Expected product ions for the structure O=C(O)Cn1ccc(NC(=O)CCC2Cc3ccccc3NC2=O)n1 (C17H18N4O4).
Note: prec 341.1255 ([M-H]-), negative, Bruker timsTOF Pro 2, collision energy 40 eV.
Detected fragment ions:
[
(81.034 8.4)
(94.041 5.1)
(96.057 16.7)
(116.051 2.2)
(128.050 4.6)
(144.045 53.9)
(146.061 94.3)
(150.067 10.9)
(154.065 3.2)
(157.053 2.8)
(158.061 100.0)
(172.078 6.3)
(182.060 4.0)
(200.072 19.7)
(217.099 4.7)
]
Ion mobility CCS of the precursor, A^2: 173.6
